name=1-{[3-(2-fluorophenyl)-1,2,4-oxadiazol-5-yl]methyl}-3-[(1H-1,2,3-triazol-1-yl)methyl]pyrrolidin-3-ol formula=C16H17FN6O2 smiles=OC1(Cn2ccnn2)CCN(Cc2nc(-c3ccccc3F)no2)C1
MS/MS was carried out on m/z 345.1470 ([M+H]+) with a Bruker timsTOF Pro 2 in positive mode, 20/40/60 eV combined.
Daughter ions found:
**High, 30-100%** 181.1091
**Mid, 5-30%** 82.0651 [C5H8N+]; 96.0809 [C6H10N+]; 112.0761 [C6H10NO+]
**Low, 0-5%** 84.0444 [C4H6NO+]; 94.0652 [C6H8N+]; 95.0727; 98.0601 [C5H8NO+]; 163.0982 [C8H11N4+]; 345.1472 [C16H18FN6O2+]
